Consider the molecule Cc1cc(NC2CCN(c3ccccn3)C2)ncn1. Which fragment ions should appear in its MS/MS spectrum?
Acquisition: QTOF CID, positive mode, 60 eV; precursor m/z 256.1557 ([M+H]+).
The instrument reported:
**faint, below 5%** 77.039, 83.061, 91.055, 92.050, 117.058, 130.065, 148.087
**moderate, 5-30%** 80.050, 95.061, 107.061, 110.071, 118.065, 119.061, 132.068, 134.071, 145.077, 147.090
**intense, above 30% of base peak** 78.034, 131.061
Collision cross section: 161.4
